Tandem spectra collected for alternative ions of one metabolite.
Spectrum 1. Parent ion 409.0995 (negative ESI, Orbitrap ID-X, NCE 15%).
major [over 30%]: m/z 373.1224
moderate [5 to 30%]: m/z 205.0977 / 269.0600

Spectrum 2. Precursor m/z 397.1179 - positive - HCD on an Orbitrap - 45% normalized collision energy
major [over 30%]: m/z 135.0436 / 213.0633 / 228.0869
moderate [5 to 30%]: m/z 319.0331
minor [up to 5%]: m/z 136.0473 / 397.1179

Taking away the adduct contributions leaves 374.1301 from 409.0995 as [M+Cl]-; 374.1287 from 397.1179 as [M+Na]+.
Candidate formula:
C19H22N2O4S
Fragmentation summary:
from the [M+Cl]- precursor, 373.1224 C19H21N2O4S-, 269.0600 C11H13N2O4S-, 205.0977 C11H13N2O2-
Tentative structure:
C1(=O)CCCN1c1cc(NS(=O)(=O)CCc2ccccc2)ccc1OC
